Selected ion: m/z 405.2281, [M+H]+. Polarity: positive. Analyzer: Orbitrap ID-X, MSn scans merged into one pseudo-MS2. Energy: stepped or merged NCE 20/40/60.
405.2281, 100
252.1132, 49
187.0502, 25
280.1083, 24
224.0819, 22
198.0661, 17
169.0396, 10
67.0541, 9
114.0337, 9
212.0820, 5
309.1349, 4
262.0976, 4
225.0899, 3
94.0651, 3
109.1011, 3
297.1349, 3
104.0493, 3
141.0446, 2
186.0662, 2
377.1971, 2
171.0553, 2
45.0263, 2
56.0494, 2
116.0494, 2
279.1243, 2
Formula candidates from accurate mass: C24H36OS2 (+0.2 ppm), C21H32ClF3N2 (+0.5 ppm), C24H28N4O2 (-1.0 ppm); 38 CHNOPSFCl formulas within 5 ppm
Molecular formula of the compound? C24H28N4O2
Structure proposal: O=C(NCCC1=CCCCC1)C1CCCN(c2ncnc3c2oc2ccccc23)C1
